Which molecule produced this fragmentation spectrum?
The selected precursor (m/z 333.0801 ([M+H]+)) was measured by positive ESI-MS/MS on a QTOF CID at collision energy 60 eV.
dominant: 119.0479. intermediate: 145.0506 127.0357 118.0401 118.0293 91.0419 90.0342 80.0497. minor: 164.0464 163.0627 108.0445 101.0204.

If [M+H]+ is correct, the neutral compound is 333.0801 - 1.0073 = 332.0728 Da.
Accurate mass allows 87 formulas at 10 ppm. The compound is C15H10F2N4O3 (+2.2 ppm, 12 rings plus double bonds).
Fragment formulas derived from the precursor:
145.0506 C7H5N4+, loss of C8H6F2O3
127.0357 C7H5F2+, loss of C8H6N4O3
118.0401 C6H4N3+, loss of C9H7F2NO3
Correct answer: c1cc(C(=O)NC(C(=O)O)c2cc(F)ccc2F)cc2nn[nH]c12 with formula C15H10F2N4O3
Alternative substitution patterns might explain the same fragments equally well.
